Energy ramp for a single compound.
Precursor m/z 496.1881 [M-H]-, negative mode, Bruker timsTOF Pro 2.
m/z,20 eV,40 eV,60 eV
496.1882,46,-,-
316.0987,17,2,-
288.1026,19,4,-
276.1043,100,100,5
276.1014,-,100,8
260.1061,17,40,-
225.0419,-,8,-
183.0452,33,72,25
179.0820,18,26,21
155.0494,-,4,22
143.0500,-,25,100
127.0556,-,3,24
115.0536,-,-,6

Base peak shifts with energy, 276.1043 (C18H14NO2-) first, then 143.0500 (C10H7O-) at the top of the ramp.
fragments	316.0987 C20H14NO3-; 288.1026 C19H14NO2-; 276.1043 C18H14NO2-; 276.1014 C18H14NO2-; 260.1061 C18H14NO-; 183.0452 C12H7O2-; 179.0820 C9H11N2O2-; 155.0494 C11H7O-
formula	C29H27N3O5
smiles	O=C(NCc1ccccc1)c1cc2ccccc2cc1OCC(=O)N1CCN(C(=O)c2ccco2)CC1
name	N-benzyl-3-{2-[4-(furan-2-carbonyl)piperazin-1-yl]-2-oxoethoxy}naphthalene-2-carboxamide
